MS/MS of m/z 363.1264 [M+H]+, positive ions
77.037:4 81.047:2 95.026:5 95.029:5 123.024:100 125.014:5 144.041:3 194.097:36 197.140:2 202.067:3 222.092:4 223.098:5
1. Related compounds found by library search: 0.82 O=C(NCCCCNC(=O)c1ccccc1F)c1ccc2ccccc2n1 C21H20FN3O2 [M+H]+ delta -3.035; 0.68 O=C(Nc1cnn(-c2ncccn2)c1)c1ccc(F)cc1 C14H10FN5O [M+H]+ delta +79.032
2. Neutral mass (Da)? 362.1197
3. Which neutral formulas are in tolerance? C19H20ClFN2O2 (-1.7 ppm), C13H20F5N2O2P (+2.4 ppm), C14H17F3N4O4 (-2.9 ppm), C10H21F3N6OS2 (+5.8 ppm), C12H23FO11 (-9.2 ppm); 108 CHNOPSFCl formulas within 10 ppm
4. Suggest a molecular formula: C19H20ClFN2O2
5. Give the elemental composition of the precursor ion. C19H21ClFN2O2+
6. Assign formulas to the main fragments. 223.098 C12H16ClN2+; 194.097 C11H13FNO+; 123.024 C7H4FO+; 95.029 C6H4F+; 77.037 C6H5+
7. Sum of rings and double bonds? 10
8. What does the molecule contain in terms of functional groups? amide, benzene ring, aryl fluoride, aryl chloride
9. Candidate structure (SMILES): CC(C)C(NC(=O)c1ccccc1F)C(=O)NCc1cccc(Cl)c1
10. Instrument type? Bruker timsTOF Pro 2
11. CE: stepped 20/40/60 eV
12. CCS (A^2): 258.3
